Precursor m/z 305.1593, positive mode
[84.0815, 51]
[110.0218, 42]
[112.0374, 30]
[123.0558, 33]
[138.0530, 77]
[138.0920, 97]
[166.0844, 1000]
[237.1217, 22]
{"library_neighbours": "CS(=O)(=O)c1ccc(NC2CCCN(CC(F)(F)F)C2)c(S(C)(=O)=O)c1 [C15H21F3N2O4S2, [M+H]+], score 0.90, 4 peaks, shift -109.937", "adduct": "[M+H]+", "neutral_mass": "304.1511", "formula": "C13H19F3N4O", "fragments": "166.0844 C7H11F3N+, 138.0920 C8H12NO+, 138.0530 C5H7F3N+", "diagnostic_ions": "84.0815 = tetrahydropyridinium (piperidine type)", "rdbe": "5", "smiles": "O=C(CCn1cccn1)NC1CCCN(CC(F)(F)F)C1", "instrument": "Bruker timsTOF Pro 2", "collision_energy": "40 eV", "ccs": "166.6"}
